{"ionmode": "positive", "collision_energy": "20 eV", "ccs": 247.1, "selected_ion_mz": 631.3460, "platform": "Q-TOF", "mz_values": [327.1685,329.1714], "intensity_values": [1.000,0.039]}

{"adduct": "[2M+Na]+", "formula": "C17H24N2O3", "fragments": "327.1685 C17H24N2NaO3+", "rdbe": "7"}
